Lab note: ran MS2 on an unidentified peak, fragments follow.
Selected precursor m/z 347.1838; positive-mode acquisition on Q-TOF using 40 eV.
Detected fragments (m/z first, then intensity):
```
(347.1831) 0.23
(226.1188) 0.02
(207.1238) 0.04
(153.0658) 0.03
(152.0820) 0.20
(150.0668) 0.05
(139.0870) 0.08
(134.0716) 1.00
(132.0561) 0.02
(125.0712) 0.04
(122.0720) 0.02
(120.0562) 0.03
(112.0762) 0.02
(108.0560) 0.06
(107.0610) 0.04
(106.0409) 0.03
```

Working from [M+H]+: M = 347.1838 - 1.0073 = 346.1765 Da.
Within 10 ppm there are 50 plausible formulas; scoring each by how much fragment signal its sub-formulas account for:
C16H22N6O3 +3.4 ppm, 100%
C10H23N10O2P +6.4 ppm, 100%
C11H20F2N10O -7.0 ppm, 100%
C15H26N2O7 +7.3 ppm, 99%
Result: C16H22N6O3 (+3.4 ppm, RDBE 9). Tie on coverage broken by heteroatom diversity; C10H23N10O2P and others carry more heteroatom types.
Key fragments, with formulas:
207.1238 C10H15N4O+, loss of C6H8N2O2
152.0820 C7H10N3O+, loss of C9H13N3O2
150.0668 C7H8N3O+, loss of C9H15N3O2
134.0716 C7H8N3+, loss of C9H15N3O3
125.0712 C6H9N2O+, loss of C10H14N4O2
108.0560 C5H6N3+, loss of C11H17N3O3
107.0610 C6H7N2+, loss of C10H16N4O3
Fragment-to-structure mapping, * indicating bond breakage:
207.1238 *CN1CCOC(CNc2cccnn2)C1
134.0716 *CC(*)CNc1cccnn1
125.0712 *CN1CCOC(CN*)C1
108.0560 *CNc1cccnn1
Structure: c1ccnnc1NCC1CN(Cc2cc(=O)n(C)c(=O)n2C)CCO1 (C16H22N6O3).
